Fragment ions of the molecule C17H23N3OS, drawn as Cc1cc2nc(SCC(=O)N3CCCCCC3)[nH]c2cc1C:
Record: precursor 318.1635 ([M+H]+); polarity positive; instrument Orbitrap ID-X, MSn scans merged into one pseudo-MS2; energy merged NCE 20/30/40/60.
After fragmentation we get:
strong (>30%): 100.1119 150.0371 177.0481 191.0637 219.0587
medium (5-30%): 55.0542 91.0541 92.0620 98.0962 132.0681 147.0915 318.1634
